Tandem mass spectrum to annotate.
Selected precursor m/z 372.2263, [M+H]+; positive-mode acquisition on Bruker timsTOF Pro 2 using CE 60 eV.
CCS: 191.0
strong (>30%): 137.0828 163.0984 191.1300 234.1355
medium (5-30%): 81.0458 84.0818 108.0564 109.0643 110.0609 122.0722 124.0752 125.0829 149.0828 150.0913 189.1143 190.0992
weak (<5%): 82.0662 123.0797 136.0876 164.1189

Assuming [M+H]+, subtracting the adduct gives 372.2263 - 1.0073 = 371.2190 Da for the neutral.
Of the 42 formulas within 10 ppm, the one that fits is C17H25N9O (+2.2 ppm, RDBE 10).
Diagnostic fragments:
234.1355 C11H16N5O+, loss of C6H10N4
191.1300 C10H15N4+, loss of C7H11N5O
163.0984 C8H11N4+, loss of C9H15N5O
137.0828 C6H9N4+, loss of C11H17N5O
81.0458 C4H5N2+, loss of C13H21N7O
Candidate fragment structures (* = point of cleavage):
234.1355 *C(=O)NCC1CCCN1c1cc(NC)ncn1
191.1300 *CC1CCCN1c1cc(NC)ncn1
137.0828 *NCCNc1cnccn1
81.0458 *c1cnccn1
It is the C17H25N9O compound drawn as CNc1cc(N2CCCC2CNC(=O)NCCNc2cnccn2)ncn1.
